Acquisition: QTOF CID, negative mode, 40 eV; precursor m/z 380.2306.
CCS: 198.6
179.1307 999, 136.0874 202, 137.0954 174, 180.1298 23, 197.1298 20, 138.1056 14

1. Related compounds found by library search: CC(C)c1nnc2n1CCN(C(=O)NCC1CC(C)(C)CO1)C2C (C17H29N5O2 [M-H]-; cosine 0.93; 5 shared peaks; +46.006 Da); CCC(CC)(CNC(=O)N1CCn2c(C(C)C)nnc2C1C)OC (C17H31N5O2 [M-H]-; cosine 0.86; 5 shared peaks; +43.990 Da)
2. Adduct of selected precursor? [M+HCOO]-
3. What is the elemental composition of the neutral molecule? C17H29N5O2
4. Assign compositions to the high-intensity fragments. 179.1307 C9H15N4-, 136.0874 C7H10N3-
5. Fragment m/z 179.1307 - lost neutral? C9H15NO4
6. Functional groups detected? urea
7. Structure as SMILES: C(C)(C)c1nnc2n1CCN(C(=O)NCC1CCOC(C)C1)C2C
